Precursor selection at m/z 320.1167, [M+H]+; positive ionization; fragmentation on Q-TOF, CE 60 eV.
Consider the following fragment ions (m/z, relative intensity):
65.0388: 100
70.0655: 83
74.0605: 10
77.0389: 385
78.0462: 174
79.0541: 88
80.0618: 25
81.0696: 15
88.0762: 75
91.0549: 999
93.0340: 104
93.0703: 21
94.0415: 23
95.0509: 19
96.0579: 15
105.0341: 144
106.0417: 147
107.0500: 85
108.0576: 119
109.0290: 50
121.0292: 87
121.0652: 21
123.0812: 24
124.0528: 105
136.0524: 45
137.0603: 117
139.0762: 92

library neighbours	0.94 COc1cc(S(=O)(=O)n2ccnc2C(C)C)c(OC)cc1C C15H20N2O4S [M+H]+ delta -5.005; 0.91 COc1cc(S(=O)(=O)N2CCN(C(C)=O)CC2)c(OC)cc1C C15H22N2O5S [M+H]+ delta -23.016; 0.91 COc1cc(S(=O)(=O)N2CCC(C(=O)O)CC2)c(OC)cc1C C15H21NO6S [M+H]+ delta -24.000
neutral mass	319.1090
candidate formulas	C13H21NO6S (+1.5 ppm), C15H23Cl2NO2 (-3.6 ppm), C14H14F5N3 (-4.3 ppm), C11H15F6N3O (-7.9 ppm), C19H14FN3O (-8.4 ppm); 55 CHNOPSFCl formulas within 10 ppm
formula	C13H21NO6S
diagnostic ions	77.0389 = phenyl
smiles	COc1cc(S(=O)(=O)N(CCO)CCO)c(OC)cc1C
